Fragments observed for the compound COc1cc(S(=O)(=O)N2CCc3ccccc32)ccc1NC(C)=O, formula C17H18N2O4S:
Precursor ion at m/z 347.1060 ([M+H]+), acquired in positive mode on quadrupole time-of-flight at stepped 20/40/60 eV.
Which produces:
strong (>30%): 118.0654 119.0731
medium (5-30%): 91.0542
weak (<5%): 134.0603 135.0678
